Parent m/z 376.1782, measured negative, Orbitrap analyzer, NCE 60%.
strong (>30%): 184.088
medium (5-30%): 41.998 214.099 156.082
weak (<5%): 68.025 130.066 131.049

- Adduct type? [M-H]-
- Monoisotopic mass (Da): 377.1852
- Write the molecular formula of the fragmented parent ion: C21H22N5O2-
- Assign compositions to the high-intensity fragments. 214.099 C12H12N3O-; 184.088 C11H10N3-; 41.998 CNO-
- Peak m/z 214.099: C12H12N3O-
- Which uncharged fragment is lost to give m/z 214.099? C9H10N2O
- Marker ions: 41.998 = cyanate
- Neutral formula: C21H23N5O2
- Index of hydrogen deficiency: 13
- What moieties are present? urea; benzene ring; pyridine; pyrazole
- Proposed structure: Cc1cnccc1CCNC(=O)Nc1cccc(-c2n[nH]c3c2COCC3)c1
